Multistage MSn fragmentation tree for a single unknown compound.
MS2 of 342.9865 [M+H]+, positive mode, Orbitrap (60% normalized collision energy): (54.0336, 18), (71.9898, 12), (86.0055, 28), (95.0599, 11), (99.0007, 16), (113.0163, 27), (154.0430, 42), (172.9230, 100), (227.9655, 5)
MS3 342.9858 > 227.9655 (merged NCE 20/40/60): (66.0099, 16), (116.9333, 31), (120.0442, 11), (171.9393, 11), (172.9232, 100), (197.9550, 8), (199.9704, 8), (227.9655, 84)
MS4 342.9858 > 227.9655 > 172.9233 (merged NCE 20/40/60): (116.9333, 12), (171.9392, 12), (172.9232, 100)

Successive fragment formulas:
C11H12BrN4O2S+ -(C3H5N3S)-> C8H7BrNO2+ -(C3H5N)-> C5H2BrO2+
Q: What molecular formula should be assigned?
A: C11H11BrN4O2S
Q: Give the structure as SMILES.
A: Cc1nnc(N2CC(NC(=O)c3ccc(Br)o3)C2)s1
